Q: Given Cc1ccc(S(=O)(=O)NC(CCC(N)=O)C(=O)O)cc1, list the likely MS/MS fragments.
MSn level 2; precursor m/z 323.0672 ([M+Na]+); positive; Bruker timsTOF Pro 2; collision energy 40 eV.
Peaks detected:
peak 163.015 0.09, peak 191.012 1.00, peak 192.026 0.03, peak 234.053 0.04, peak 234.058 0.09, peak 235.031 0.04, peak 260.063 0.05, peak 260.070 0.11
Collision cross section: 170.1
